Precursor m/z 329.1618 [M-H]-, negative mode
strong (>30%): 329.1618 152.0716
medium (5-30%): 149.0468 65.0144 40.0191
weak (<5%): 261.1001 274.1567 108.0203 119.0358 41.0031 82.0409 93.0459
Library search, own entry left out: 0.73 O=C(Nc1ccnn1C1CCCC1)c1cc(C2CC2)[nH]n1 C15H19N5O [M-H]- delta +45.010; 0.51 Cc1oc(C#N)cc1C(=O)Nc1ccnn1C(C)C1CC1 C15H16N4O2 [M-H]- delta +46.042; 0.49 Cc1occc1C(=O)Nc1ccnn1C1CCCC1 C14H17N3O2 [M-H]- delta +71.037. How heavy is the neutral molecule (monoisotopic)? 330.1692. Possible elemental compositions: C17H22N4O3 (-0.3 ppm), C13H26F3N2O2P (+2.1 ppm), C10H22N10OS (-2.4 ppm), C12H25F3N4OS (-3.2 ppm), C16H26O7 (+3.7 ppm); 21 CHNOPSFCl formulas within 5 ppm. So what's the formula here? C17H22N4O3. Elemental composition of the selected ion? C17H21N4O3-. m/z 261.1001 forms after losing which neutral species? C5H8. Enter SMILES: c1cnn(C(C)C2CC2)c1NC(=O)c1coc(C2CCOCC2)n1. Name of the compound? N-[1-(1-cyclopropylethyl)-1H-pyrazol-5-yl]-2-(oxan-4-yl)-1,3-oxazole-4-carboxamide. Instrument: Orbitrap ID-X, MSn scans merged into one pseudo-MS2. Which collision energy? merged NCE 20/40/45/60.
